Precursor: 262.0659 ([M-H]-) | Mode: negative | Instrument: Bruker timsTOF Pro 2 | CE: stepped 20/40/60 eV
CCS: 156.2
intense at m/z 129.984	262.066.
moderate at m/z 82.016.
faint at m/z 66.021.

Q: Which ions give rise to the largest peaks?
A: 129.984 C3H2N2O2S-, 66.021 C3H2N2-
Q: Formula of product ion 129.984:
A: C3H2N2O2S-
Q: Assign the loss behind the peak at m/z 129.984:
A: C9H10N
Q: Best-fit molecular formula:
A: C12H13N3O2S
Q: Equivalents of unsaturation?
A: 8
Q: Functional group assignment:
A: aniline nitrogen, sulfonamide, benzene ring, pyrazole
Q: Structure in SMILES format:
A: Cc1cccc2c1CCN2S(=O)(=O)c1cn[nH]c1
